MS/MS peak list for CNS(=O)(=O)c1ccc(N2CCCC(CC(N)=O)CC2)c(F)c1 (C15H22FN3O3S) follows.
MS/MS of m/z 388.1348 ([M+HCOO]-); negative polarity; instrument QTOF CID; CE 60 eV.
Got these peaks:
m/e,I
110.041,100
116.048,61
124.043,32
143.061,100
177.121,4
203.023,65
203.030,54
CCS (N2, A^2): 180.8
